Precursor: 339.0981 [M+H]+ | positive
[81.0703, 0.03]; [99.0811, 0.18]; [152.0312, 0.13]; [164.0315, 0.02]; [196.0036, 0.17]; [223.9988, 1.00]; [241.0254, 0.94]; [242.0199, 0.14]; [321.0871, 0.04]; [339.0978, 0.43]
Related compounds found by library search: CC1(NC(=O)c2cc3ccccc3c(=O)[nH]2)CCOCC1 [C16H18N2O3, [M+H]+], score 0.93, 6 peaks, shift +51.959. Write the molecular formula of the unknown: C16H16F2N2O2S. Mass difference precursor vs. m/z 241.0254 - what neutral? C6H10O. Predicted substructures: amide; benzene ring; thiazole; aryl fluoride. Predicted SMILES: CC1(CNC(=O)c2csc(-c3c(F)cccc3F)n2)CCCO1. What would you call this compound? 2-(2,6-difluorophenyl)-N-[(2-methyloxolan-2-yl)methyl]-1,3-thiazole-4-carboxamide. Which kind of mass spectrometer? Bruker timsTOF Pro 2. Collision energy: stepped 20/40/60 eV. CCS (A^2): 175.3.
